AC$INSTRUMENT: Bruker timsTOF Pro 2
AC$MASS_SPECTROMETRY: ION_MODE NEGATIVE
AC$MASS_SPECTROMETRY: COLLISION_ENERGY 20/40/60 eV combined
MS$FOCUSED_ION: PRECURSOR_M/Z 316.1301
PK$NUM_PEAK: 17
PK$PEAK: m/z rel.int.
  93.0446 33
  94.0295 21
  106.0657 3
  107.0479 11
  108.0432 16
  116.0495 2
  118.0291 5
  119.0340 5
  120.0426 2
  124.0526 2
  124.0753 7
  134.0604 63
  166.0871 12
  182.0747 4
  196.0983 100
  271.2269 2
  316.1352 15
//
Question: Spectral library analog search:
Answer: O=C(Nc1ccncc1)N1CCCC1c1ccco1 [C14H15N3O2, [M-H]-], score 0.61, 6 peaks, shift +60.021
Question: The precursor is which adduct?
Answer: [M-H]-
Question: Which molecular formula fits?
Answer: C16H19N3O4
Question: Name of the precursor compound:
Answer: 3-[5-(methoxymethyl)furan-2-yl]-N-(pyridin-4-yl)morpholine-4-carboxamide
Question: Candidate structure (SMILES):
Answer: COCc1ccc(C2COCCN2C(=O)Nc2ccncc2)o1
